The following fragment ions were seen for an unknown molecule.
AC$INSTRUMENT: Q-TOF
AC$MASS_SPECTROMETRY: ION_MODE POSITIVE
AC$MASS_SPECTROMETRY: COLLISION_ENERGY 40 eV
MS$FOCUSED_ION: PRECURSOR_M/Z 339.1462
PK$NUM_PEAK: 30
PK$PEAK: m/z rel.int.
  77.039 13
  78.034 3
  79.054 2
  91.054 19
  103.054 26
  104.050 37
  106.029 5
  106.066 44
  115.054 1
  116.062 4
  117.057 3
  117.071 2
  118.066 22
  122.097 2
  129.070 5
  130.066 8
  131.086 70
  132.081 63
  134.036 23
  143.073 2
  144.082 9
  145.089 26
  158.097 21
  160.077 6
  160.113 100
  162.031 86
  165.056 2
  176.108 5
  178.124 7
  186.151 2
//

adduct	[M+H]+
formula	C18H18N4O3
smiles	c1ccccc1N1CCC(COC(=O)c2ccc3n[nH]c(=O)n3c2)C1
